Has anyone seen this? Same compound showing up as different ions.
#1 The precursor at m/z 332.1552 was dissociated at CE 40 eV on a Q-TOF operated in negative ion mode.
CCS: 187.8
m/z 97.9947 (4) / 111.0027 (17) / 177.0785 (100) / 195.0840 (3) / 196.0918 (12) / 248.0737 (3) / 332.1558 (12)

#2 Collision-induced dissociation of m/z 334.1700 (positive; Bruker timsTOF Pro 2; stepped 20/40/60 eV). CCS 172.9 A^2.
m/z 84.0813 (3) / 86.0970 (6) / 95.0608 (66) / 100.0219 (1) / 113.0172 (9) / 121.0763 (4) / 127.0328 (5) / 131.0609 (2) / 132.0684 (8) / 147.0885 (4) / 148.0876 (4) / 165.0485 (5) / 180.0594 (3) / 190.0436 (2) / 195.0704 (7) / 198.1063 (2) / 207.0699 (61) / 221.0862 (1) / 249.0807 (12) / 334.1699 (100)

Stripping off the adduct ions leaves 333.1625 from 332.1552 as [M-H]-, 333.1627 from 334.1700 as [M+H]+.
1. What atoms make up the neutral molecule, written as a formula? C16H23N5OS
2. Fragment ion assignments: from the [M-H]- precursor, 196.0918 C9H14N3S-, 111.0027 C4H3N2S-, 97.9947 C3H2N2S-
3. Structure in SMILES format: Cn1cc(CCC(=O)Nc2nc(CN3CCCCC3)cs2)cn1
